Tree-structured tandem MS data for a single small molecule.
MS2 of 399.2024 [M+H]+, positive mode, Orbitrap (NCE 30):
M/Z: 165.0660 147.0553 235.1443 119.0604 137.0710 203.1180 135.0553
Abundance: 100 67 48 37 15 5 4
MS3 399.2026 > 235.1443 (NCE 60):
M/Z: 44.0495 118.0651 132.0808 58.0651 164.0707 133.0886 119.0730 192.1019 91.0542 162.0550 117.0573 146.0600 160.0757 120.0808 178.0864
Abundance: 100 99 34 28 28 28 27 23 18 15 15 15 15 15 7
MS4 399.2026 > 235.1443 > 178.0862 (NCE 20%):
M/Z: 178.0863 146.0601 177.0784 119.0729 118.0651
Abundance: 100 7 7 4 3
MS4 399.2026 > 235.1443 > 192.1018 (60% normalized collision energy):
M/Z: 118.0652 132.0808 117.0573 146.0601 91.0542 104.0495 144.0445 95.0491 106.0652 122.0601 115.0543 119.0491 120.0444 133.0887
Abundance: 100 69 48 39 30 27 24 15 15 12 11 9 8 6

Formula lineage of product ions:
C21H27N4O4+ -(C8H8N2O2)-> C13H19N2O2+ -(C3H7N)-> C10H12NO2+
C21H27N4O4+ -(C8H8N2O2)-> C13H19N2O2+ -(C2H5N)-> C11H14NO2+
Identify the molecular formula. C21H26N4O4. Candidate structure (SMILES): COC(=O)c1ccc(N2CCN(C(=O)c3cn[nH]c3C3CCCO3)C(C)C2)cc1.
